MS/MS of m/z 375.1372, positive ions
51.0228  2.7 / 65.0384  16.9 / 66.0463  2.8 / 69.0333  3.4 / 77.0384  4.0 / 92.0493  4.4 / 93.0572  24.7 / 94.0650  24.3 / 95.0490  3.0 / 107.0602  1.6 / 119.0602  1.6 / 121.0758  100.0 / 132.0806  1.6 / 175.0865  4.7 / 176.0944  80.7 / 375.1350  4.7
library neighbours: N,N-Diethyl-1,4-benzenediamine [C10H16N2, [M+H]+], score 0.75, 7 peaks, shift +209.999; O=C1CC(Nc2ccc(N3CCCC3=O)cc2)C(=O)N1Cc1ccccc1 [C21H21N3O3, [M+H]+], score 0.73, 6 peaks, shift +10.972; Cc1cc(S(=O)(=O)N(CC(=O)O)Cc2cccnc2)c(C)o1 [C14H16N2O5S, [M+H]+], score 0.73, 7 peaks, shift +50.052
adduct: [M+H]+
formula: C19H22N2O4S
fragments: 176.0944 C10H12N2O+; 175.0865 C10H11N2O+; 121.0758 C7H9N2+; 94.0650 C6H8N+; 93.0572 C6H7N+; 92.0493 C6H6N+; 77.0384 C6H5+; 69.0333 C4H5O+
rdbe: 10
groups: lactam; methoxy; aniline nitrogen; sulfonamide; benzene ring
smiles: COc1cc(C)c(C)cc1S(=O)(=O)Nc1ccc(N2CCCC2=O)cc1
instrument: Orbitrap ID-X, MSn scans merged into one pseudo-MS2
collision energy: merged NCE 15/20/40/60
